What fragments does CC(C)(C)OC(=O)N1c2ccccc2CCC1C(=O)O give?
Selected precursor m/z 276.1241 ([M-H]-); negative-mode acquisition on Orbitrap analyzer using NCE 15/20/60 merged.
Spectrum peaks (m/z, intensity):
130.066/100 (C9H8N-)
202.050/84 (C11H8NO3-)
176.071/81 (C10H10NO2-)
52.019/60 (C3H2N-)
232.134/43 (C14H18NO2-)
276.124/39 (C15H18NO4-)
158.060/33 (C10H8NO-)
57.034/31 (C3H5O-)
73.065/25 (C4H9O-)
146.061/18 (C9H8NO-)
128.050/12 (C9H6N-)
174.055/9 (C10H8NO2-)
144.045/5 (C9H6NO-)
